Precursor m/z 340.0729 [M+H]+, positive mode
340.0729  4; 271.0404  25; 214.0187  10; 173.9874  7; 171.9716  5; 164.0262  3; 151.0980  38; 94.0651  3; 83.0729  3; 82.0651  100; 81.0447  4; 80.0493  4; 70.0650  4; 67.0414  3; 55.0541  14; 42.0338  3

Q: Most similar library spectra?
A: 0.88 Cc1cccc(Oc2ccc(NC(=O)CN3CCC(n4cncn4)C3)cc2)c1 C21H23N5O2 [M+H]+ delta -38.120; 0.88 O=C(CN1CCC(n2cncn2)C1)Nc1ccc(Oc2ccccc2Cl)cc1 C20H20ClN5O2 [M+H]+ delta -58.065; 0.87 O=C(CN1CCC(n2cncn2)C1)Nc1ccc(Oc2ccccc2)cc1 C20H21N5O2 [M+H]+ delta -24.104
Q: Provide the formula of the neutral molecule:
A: C14H15Cl2N5O
Q: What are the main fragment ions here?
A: 271.0404 C12H13Cl2N2O+; 173.9874 C7H6Cl2N+; 171.9716 C7H4Cl2N+; 151.0980 C7H11N4+; 82.0651 C5H8N+; 81.0447 C4H5N2+; 70.0650 C4H8N+; 55.0541 C4H7+
Q: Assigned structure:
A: C1C(n2ccnn2)CCN1CC(=O)Nc1ccc(Cl)cc1Cl
Q: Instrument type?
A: Orbitrap ID-X, MSn scans merged into one pseudo-MS2
Q: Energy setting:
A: stepped or merged NCE 20/30/40/60
